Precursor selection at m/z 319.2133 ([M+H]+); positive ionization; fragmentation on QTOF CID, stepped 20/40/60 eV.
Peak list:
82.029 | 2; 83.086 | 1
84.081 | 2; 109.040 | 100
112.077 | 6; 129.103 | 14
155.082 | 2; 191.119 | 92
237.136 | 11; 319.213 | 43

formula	C17H26N4O2
name	(3S,4S)-1-(1-cyclohexyl-5-methyl-1H-pyrazole-4-carbonyl)-4-methylpyrrolidine-3-carboxamide
smiles	Cc1c(C(=O)N2CC(C)C(C(N)=O)C2)cnn1C1CCCCC1
